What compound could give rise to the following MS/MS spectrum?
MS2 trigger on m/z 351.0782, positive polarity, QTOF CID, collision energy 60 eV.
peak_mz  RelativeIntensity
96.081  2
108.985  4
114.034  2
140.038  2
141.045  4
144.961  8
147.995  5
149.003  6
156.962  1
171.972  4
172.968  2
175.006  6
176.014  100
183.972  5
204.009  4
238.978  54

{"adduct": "[M+H]+", "formula": "C16H16Cl2N4O", "name": "3-[1-(2,4-dichlorophenyl)-1H-pyrazole-3-carbonyl]-3,8-diazabicyclo[3.2.1]octane", "smiles": "O=C(c1ccn(-c2ccc(Cl)cc2Cl)n1)N1CC2CCC(C1)N2"}
